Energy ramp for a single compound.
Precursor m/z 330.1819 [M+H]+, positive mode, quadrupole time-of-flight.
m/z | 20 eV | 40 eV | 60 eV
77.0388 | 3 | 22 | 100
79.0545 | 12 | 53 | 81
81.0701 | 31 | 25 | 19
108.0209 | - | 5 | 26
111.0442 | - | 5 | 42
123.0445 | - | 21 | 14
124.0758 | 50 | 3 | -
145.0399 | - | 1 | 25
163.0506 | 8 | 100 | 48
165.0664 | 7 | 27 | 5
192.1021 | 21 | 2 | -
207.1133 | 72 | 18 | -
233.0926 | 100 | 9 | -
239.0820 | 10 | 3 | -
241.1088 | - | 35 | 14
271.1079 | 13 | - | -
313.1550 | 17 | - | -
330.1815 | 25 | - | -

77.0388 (C6H5+) becomes the base peak at high energy, while 233.0926 (C12H13N2O3+) holds that role at low energy.
fragments: 313.1550 C18H21N2O3+; 271.1079 C15H15N2O3+; 241.1088 C15H15NO2+; 239.0820 C14H11N2O2+; 233.0926 C12H13N2O3+; 207.1133 C11H15N2O2+; 165.0664 C8H9N2O2+; 163.0506 C8H7N2O2+
formula: C18H23N3O3
name: rac-(1R,2R,4S,5S)-4-[3-(3-methoxy-4-propoxyphenyl)-1,2,4-oxadiazol-5-yl]bicyclo[3.1.0]hexan-2-amine
smiles: CCCOc1ccc(-c2noc(C3CC(N)C4CC34)n2)cc1OC
